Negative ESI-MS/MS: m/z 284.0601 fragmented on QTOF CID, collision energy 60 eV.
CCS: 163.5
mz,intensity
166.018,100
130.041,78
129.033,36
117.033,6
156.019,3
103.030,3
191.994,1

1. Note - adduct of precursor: [M-H]-
2. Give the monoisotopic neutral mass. 285.0669
3. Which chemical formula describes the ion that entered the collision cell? C15H11ClN3O-
4. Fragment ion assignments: 166.018 C7H5ClN3-, 130.041 C7H4N3-, 117.033 C8H5O-
5. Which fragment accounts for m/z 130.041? C7H4N3-
6. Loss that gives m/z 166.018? C8H6O
7. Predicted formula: C15H12ClN3O
8. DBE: 11
9. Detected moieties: amide; benzene ring; imidazole; aryl chloride
10. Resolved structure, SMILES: O=C(Cc1ccccc1)Nc1nc2c(Cl)cccc2[nH]1
